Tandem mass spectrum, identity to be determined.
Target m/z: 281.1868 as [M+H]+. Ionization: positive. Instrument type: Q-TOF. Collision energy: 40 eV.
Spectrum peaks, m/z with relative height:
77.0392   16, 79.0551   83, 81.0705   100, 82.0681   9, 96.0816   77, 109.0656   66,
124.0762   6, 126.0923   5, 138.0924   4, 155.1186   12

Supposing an [M+H]+ ion, M works out to 281.1868 - 1.0073 = 280.1795 Da.
The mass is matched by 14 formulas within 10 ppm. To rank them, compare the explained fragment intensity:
C15H24N2O3 +3.0 ppm, 93%
C13H21FN6 -5.9 ppm, 73%
C9H25N6O2P +6.6 ppm, 70%
C8H21FN8O2 +8.5 ppm, 50%
C10H22F2N6O -10.0 ppm, 50%
A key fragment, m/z 109.0656, matches C7H9O+ derived from C15H24N2O3 and has no counterpart in C13H21FN6.
Selected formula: C15H24N2O3 (error +3.0 ppm, RDBE 5).
Here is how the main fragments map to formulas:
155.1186 C8H15N2O+, loss of C7H10O2
124.0762 C7H10NO+, loss of C8H15NO2
109.0656 C7H9O+, loss of C8H16N2O2
96.0816 C6H10N+, loss of C9H15NO3
81.0705 C6H9+, loss of C9H16N2O3
79.0551 C6H7+, loss of C9H18N2O3
77.0392 C6H5+, loss of C9H20N2O3
Annotation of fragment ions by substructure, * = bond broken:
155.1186 *N1CCCC(*)(CC(=O)NC)C1
124.0762 *N(*)C(=O)C(C)=C1CCC1
109.0656 *C(=O)C(C)=C1CCC1
81.0705 *C(C)=C1CCC1
Taken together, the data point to 2-[1-(2-cyclobutylidenepropanoyl)-3-hydroxypiperidin-3-yl]-N-methylacetamide (C15H24N2O3; CNC(=O)CC1(O)CCCN(C(=O)C(C)=C2CCC2)C1).
